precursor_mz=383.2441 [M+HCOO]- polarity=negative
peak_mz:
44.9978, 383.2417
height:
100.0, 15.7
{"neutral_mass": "338.2457", "formula": "C20H34O4", "class": "Alcohols and polyols", "name": "17-hydroxycyclooctatin, (rel)-", "smiles": "CC(CO)C1CCC2(C)CC3C(CO)CC(O)C3C(C)(O)CC=C12", "instrument": "Orbitrap ID-X", "collision_energy": "merged NCE 15/20/60"}
